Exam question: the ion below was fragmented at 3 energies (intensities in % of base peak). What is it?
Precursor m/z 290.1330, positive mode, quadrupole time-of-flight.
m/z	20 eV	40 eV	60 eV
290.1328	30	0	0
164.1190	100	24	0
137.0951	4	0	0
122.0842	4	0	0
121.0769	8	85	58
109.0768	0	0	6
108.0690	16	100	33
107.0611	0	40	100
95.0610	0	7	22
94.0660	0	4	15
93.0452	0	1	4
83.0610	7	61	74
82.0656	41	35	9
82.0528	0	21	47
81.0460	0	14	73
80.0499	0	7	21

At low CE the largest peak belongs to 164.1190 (C9H14N3+); by high CE, 107.0611 (C6H7N2+) is largest.
1. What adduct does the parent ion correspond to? [M+H]+
2. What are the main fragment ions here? 164.1190 C9H14N3+; 121.0769 C7H9N2+; 108.0690 C6H8N2+; 107.0611 C6H7N2+; 95.0610 C5H7N2+; 94.0660 C6H8N+; 83.0610 C4H7N2+; 82.0656 C5H8N+
3. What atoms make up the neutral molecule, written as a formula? C15H19N3OS
4. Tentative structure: Cc1cnn(C2CN(CCS(=O)c3ccccc3)C2)c1
5. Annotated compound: 1-{1-[2-(benzenesulfinyl)ethyl]azetidin-3-yl}-4-methyl-1H-pyrazole
